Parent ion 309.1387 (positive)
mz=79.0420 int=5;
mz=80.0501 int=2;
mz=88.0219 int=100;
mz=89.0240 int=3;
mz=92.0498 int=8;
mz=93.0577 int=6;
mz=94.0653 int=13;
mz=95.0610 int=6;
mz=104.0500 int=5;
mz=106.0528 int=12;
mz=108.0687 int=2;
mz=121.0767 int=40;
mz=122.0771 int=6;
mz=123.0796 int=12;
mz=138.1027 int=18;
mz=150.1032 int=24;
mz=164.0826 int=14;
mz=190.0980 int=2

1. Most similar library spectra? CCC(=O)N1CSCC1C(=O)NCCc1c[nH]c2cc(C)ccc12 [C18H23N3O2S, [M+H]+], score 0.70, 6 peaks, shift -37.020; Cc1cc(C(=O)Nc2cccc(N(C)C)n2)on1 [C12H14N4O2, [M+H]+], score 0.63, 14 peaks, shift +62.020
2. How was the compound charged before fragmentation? [M+H]+
3. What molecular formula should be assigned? C14H20N4O2S
4. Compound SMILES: CCC(=O)N1CSCC1C(=O)Nc1cccc(N(C)C)n1
5. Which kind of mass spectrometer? Bruker timsTOF Pro 2
6. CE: 60 eV
7. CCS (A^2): 171.6
